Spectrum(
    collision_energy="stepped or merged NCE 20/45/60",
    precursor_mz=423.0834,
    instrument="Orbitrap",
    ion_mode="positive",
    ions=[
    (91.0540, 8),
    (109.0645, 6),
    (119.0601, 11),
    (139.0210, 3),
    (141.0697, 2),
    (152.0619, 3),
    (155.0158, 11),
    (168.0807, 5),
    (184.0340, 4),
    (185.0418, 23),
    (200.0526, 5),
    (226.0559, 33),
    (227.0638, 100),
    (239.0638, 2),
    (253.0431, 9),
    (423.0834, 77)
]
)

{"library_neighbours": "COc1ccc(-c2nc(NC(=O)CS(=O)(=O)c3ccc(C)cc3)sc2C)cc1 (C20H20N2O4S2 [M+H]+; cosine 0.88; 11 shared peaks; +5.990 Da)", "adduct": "[M+H]+", "candidate_formulas": "C14H26Cl2FN2O3PS (-0.4 ppm), C22H18N2O3S2 (+0.6 ppm), C12H21F6O5PS (+2.3 ppm); 150 CHNOPSFCl formulas within 5 ppm", "formula": "C22H18N2O3S2", "precursor_ion": "C22H19N2O3S2+", "fragments": "253.0431 C14H9N2OS+, 227.0638 C13H11N2S+, 155.0158 C7H7O2S+, 139.0210 C7H7OS+, 91.0540 C7H7+", "smiles": "Cc1ccc(S(=O)(=O)CC(=O)Nc2nc(-c3ccc4ccccc4c3)cs2)cc1"}
